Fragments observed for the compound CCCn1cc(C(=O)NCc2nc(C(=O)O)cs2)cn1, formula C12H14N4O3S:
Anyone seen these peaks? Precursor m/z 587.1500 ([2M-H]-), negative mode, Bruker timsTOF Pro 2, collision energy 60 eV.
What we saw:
big peaks [30-100%] at m/z 208.055 249.082 [C11H13N4OS-] 113.017 [C4H5N2S-] 112.009.
mid-size peaks [5-30%] at m/z 215.094 222.071 162.998 176.083 111.002 [C4H3N2S-] 190.008 [C8H4N3OS-] 138.997 [C5H3N2OS-].
CCS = 234.0
